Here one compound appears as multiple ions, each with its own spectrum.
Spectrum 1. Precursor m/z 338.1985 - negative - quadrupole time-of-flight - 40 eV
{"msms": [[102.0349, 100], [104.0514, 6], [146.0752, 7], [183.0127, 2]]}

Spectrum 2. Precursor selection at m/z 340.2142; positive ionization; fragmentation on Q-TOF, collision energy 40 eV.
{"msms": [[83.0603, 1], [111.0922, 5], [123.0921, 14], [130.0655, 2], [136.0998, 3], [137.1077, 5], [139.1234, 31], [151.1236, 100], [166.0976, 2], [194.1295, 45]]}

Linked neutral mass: 339.2058 from 338.1985 as [M-H]-; 339.2069 from 340.2142 as [M+H]+
Formula: C19H25N5O
Fragments: from the [M+H]+ precursor, 194.1295 C10H16N3O+, 151.1236 C9H15N2+, 139.1234 C8H15N2+, 137.1077 C8H13N2+, 123.0921 C7H11N2+
Smiles: O=C(NCc1c(CC)nn(C)c1CC)NC(C)c1ccc(C#N)cc1
